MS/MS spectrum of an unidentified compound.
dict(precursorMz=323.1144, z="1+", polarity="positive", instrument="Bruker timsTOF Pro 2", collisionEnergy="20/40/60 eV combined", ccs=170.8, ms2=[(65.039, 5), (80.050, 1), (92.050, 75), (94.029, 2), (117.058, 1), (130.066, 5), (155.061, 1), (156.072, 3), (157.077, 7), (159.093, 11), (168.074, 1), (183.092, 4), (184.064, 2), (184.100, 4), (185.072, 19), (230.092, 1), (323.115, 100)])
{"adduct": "[M+H]+", "neutral_mass": "322.1066", "precursor_ion": "C17H15N4O3+", "fragments": "185.072 C11H9N2O+; 159.093 C10H11N2+; 92.050 C6H6N+", "formula": "C17H14N4O3", "rdbe": "13", "groups": "amide; nitro; benzene ring; pyridine", "smiles": "O=C(Nc1cccc([N+](=O)[O-])c1)c1cccn1Cc1cccnc1", "name": "N-(3-nitrophenyl)-1-[(pyridin-3-yl)methyl]-1H-pyrrole-2-carboxamide"}
